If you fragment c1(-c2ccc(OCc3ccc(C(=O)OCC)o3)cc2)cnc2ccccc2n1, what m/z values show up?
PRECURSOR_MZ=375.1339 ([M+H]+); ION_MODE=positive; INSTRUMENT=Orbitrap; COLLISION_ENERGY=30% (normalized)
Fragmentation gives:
- >30%: 153.055 [C8H9O3+]
- 5-30%: 125.023 [C6H5O3+], 222.079 [C14H10N2O+]
